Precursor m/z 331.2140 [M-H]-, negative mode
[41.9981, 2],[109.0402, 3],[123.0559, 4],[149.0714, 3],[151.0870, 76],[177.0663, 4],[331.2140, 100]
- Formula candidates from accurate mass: C18H28N4O2 (+0.2 ppm), C18H36OS2 (+1.6 ppm), C11H28N10S (-1.9 ppm), C15H29FN4O3 (-3.3 ppm), C16H33N2O3P (-4.8 ppm); 9 CHNOPSFCl formulas within 5 ppm
- Predicted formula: C18H28N4O2
- Substructure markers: 41.9981 = cyanate
- Present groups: amide, primary amine, pyrimidine
- Structure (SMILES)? Cc1nc(C(C)C)[nH]c(=O)c1C(=O)NC1C2CCCC1CC(N)C2
- Instrument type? Orbitrap ID-X
- Which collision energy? NCE 20/60 merged
